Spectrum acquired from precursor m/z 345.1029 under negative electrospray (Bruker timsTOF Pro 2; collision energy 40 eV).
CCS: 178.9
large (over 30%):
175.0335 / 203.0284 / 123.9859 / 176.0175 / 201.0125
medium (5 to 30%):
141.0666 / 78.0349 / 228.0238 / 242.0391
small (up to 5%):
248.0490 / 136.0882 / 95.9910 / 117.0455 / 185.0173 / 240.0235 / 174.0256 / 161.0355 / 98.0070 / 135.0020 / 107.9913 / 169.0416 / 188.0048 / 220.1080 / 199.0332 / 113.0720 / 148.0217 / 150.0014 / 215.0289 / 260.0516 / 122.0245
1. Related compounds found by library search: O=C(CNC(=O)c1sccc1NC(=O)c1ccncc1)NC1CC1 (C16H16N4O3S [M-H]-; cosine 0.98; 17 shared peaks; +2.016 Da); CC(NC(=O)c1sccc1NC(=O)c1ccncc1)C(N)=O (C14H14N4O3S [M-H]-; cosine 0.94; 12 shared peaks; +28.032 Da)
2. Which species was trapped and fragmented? [M-H]-
3. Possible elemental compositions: C16H18N4O3S (+0.6 ppm), C9H24ClN6O2PS (-1.7 ppm), C12H22F3N2O2PS (+2.9 ppm); 88 CHNOPSFCl formulas within 10 ppm
4. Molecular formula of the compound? C16H18N4O3S
5. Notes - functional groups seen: amide, pyridine, thiophene
6. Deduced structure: CCCNC(=O)CNC(=O)c1sccc1NC(=O)c1ccncc1
